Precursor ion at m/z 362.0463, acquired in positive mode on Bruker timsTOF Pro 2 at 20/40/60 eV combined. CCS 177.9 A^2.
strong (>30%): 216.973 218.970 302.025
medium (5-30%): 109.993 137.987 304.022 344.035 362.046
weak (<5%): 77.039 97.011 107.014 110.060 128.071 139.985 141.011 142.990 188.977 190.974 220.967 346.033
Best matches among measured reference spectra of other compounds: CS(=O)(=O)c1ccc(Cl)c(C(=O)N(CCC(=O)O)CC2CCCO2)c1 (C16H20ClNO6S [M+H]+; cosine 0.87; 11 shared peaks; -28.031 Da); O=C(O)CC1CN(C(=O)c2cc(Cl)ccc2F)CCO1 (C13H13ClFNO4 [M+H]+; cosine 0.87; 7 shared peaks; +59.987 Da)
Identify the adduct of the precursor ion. [M+H]+
Elemental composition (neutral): C14H16ClNO6S
What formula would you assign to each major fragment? 344.035 C14H15ClNO5S+; 302.025 C12H13ClNO4S+; 216.973 C8H6ClO3S+; 188.977 C7H6ClO2S+; 141.011 C7H6ClO+; 107.014 C6H3O2+
Losses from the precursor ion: H2O (water) to 344.035, C2H4O2 (acetic acid) to 302.025
Which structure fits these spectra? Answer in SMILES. CS(=O)(=O)c1ccc(Cl)c(C(=O)N2CCOC(CC(=O)O)C2)c1
